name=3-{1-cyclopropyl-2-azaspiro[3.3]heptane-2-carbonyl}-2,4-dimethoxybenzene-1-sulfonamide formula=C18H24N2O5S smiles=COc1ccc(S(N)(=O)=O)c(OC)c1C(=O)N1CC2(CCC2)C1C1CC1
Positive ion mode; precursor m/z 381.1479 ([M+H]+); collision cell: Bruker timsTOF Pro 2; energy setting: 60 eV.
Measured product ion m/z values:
65.0387;7 [C5H5+]
67.0544;16 [C5H7+]
77.0388;70 [C6H5+]
79.0547;58 [C6H7+]
91.0546;29 [C7H7+]
93.0340;10 [C6H5O+]
93.0700;30 [C7H9+]
95.0495;14 [C6H7O+]
107.0129;21
108.0203;12
120.0440;9 [C7H6NO+]
121.0291;12
123.0444;11
137.0236;100
139.0393;69
149.0235;6
150.0198;8
151.0395;9
164.0345;18
167.0346;20
